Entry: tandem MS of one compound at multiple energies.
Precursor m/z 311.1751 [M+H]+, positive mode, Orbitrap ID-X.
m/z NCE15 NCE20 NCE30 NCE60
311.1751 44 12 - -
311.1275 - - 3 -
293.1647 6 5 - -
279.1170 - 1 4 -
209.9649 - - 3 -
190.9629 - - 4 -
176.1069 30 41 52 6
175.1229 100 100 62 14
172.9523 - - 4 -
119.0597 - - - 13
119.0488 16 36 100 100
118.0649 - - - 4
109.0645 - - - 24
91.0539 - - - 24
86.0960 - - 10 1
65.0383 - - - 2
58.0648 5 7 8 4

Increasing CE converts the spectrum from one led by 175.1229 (C11H15N2+) to one led by 119.0488 (C8H7O+).
Q: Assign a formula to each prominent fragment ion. 176.1069 C11H14NO+; 175.1229 C11H15N2+; 119.0488 C8H7O+; 91.0539 C7H7+
Top-ranked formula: C19H22N2O2
Please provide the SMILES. Cc1cccc(C(=O)NCC(C)NC(=O)c2cccc(C)c2)c1
